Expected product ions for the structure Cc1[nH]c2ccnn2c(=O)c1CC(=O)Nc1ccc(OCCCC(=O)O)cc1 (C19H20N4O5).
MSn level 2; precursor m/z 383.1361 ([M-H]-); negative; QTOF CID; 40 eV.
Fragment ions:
peak_list = {
    107.038: 8,
    108.045: (2, "C6H6NO-"),
    132.048: 7,
    134.025: (7, "C7H4NO2-"),
    160.052: (48, "C8H6N3O-"),
    161.059: (45, "C10H9O2-"),
    162.067: (26, "C8H8N3O-"),
    188.047: (100, "C9H6N3O2-"),
    296.092: 4,
    297.100: (22, "C15H13N4O3-"),
    383.137: (5, "C19H19N4O5-")
}
